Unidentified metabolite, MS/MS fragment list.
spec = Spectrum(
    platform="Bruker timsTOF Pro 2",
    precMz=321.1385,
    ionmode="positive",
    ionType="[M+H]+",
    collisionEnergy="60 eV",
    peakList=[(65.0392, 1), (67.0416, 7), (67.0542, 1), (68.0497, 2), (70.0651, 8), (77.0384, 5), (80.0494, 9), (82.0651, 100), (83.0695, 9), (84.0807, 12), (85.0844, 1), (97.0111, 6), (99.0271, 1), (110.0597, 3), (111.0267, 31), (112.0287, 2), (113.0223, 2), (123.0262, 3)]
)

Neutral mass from [M+H]+: 321.1385 - 1.0073 = 320.1312 Da.
47 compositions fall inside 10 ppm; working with C15H20N4O2S (+1.6 ppm; RDBE 8).
Key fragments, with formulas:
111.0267 C6H7S+, loss of C9H14N4O2
97.0111 C5H5S+, loss of C10H16N4O2
84.0807 C5H10N+, loss of C10H11N3O2S
82.0651 C5H8N+, loss of C10H13N3O2S
80.0494 C5H6N+, loss of C10H15N3O2S
70.0651 C4H8N+, loss of C11H13N3O2S; pyrrolinium (proline/pyrrolidine immonium)
67.0416 C4H5N+, loss of C11H16N3O2S
Everything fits Cc1nc(C2CCCN2CC(=O)NCCc2ccsc2)no1, a C15H20N4O2S molecule.
